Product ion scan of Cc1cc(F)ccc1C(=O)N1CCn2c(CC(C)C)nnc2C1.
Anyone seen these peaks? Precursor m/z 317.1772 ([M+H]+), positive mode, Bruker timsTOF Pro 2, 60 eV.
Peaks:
high: 109.0452 [C7H6F+]; 137.0405 [C8H6FO+]
mid: 83.0297
low: 89.0391 [C7H5+]
